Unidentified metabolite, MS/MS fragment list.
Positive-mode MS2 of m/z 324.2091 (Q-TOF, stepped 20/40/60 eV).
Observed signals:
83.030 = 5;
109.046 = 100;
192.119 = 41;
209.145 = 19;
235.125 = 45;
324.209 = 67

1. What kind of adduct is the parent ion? [M+H]+
2. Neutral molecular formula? C17H26FN3O2
3. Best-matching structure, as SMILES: CCC(CO)NC(=O)NC1CCN(Cc2ccccc2F)CC1
4. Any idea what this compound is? 1-{1-[(2-fluorophenyl)methyl]piperidin-4-yl}-3-[(2S)-1-hydroxybutan-2-yl]urea
